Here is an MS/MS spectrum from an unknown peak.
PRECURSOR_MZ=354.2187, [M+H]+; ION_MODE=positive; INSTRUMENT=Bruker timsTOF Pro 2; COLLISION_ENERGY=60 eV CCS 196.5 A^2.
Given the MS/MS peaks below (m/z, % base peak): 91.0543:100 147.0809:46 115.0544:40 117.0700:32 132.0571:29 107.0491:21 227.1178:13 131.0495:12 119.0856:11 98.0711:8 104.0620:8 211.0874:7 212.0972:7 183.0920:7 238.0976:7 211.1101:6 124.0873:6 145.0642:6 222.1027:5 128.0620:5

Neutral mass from [M+H]+: 354.2187 - 1.0073 = 353.2114 Da.
Mass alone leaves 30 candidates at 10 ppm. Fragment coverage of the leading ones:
C19H32NO3P -1.6 ppm, 96%
C21H27N3O2 +3.1 ppm, 98%
C16H28ClN7 +5.5 ppm, 93%
Equal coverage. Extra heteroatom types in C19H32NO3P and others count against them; C21H27N3O2 stands (+3.1 ppm, RDBE 10).
Sub-formulas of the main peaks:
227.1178 C14H15N2O+, loss of C7H13NO
147.0809 C10H11O+, loss of C11H17N3O
132.0571 C7H6N3+, loss of C14H22O2
131.0495 C9H7O+, loss of C12H21N3O
119.0856 C9H11+, loss of C12H17N3O2
117.0700 C9H9+, loss of C12H19N3O2
115.0544 C9H7+, loss of C12H21N3O2
107.0491 C7H7O+, loss of C14H21N3O
91.0543 C7H7+, loss of C14H21N3O2
Structural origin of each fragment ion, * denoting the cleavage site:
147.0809 *C1(c2cccc(OC)c2)CC1
131.0495 *Oc1cccc(C2(*)CC2)c1
119.0856 *c1cccc(C2(*)CC2)c1
117.0700 *c1cccc(C2(*)CC2)c1
These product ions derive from COc1cccc(C2(C(=O)Nc3cc(C)n(C4CCCCC4)n3)CC2)c1, molecular formula C21H27N3O2.
